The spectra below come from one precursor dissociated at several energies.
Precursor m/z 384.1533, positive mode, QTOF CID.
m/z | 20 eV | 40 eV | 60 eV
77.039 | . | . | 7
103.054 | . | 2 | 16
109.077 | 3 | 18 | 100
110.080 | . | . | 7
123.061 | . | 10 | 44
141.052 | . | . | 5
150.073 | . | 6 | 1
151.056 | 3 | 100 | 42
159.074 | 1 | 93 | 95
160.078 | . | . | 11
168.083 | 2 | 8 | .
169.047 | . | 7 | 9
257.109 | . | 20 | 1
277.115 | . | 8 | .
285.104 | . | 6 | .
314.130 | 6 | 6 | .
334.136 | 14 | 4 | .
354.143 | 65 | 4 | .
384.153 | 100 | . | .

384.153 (C18H21F3N3O3+) rules the low-energy spectrum, and 109.077 (C6H9N2+) rules the high-energy one.
- Precursor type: [M+H]+
- Which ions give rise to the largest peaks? 354.143 C17H19F3N3O2+, 334.136 C17H18F2N3O2+, 257.109 C15H14FN2O+, 123.061 C8H8F+, 109.077 C6H9N2+, 103.054 C8H7+
- Elemental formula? C18H20F3N3O3
- Structural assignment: Cc1nn(C(F)F)c(C)c1CC(=O)NCCc1cc(F)cc2c1OCOC2
